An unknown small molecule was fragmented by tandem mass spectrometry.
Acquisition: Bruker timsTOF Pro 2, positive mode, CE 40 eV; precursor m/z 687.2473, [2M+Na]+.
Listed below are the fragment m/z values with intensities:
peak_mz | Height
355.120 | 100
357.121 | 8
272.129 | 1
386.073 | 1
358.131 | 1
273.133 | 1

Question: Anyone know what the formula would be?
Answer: C16H20N4O2S
Question: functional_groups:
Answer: nitrile; sulfonamide; benzene ring; pyrazole
Question: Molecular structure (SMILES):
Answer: CCc1ccc(S(=O)(=O)Nc2ccn(CCC#N)n2)cc1CC
